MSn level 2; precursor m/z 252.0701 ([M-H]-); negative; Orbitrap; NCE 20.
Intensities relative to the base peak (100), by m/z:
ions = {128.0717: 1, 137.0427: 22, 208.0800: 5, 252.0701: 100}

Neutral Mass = 253.0773
Precursor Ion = C12H14NO3S-
Fragments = 208.0800 C11H14NOS-, 137.0427 C8H9S-
Neutral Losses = CO2 (carbon dioxide) to 208.0800
Formula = C12H15NO3S
Rdbe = 6
Groups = carboxylic acid, amide, thiophene
Smiles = CC(NC(=O)c1csc2c1CCCC2)C(=O)O
